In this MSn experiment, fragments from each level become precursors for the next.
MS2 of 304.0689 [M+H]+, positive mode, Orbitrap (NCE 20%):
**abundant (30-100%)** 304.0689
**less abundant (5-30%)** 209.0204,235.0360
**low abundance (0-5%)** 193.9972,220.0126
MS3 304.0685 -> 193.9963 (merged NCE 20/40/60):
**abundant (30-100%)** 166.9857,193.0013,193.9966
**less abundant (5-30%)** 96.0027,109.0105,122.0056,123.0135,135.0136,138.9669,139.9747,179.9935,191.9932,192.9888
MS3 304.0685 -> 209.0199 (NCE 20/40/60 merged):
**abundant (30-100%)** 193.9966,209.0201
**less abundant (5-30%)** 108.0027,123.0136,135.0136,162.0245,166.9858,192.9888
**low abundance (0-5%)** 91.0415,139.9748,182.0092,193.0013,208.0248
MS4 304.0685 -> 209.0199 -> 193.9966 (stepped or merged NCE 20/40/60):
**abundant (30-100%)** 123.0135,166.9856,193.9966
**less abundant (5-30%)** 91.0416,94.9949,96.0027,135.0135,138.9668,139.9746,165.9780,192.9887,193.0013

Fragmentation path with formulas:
C13H14N5S2+ -(C5H8N3)-> C8H6N2S2+
C13H14N5S2+ -(C4H5N3)-> C9H9N2S2+ -(CH3)-> C8H6N2S2+
formula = C13H13N5S2
smiles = s1c(N2CC(n3nccn3)C2)nc2c(SC)cccc12
